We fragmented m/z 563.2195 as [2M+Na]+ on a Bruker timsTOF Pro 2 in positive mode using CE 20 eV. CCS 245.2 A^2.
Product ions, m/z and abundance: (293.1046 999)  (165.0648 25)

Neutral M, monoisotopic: 270.1150
Molecular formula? C11H18N4O2S
Precursor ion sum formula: C22H36N8NaO4S2+
Tentative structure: Cc1nc(NC(=O)NCC(C)(C)C(N)=O)sc1C
